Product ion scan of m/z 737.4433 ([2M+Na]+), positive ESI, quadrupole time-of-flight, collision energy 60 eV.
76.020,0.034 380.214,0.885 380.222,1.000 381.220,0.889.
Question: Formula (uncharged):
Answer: C18H27N7O
Question: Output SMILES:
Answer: CCn1nc(C)c(C(=O)N2CC(c3nc(C(C)C)n[nH]3)C(C3CC3)C2)n1
